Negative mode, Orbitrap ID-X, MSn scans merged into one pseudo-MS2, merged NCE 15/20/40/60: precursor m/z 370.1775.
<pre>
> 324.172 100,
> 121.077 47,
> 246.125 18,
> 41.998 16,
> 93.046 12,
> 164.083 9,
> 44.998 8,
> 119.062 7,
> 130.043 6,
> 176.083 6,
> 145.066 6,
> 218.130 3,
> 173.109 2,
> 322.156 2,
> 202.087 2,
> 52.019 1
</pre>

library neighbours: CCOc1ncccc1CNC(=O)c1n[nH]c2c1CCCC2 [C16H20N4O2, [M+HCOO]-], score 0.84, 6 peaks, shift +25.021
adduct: [M+HCOO]-
formula: C19H23N3O2
neutral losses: CH2O2 (formic acid from the adduct) to 324.172
diagnostic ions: 41.998 = cyanate
smiles: O=C(NCC1(C(O)c2ccccc2)CC1)c1n[nH]c2c1CCCC2
